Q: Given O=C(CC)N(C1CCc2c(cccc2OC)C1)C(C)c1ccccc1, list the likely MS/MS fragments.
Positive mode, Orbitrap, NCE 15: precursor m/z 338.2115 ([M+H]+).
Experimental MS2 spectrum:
**High, above 30% of base peak** 234.1489
**Mid, 5-30%** 74.0598,105.0697,161.0960,178.1225,338.2110
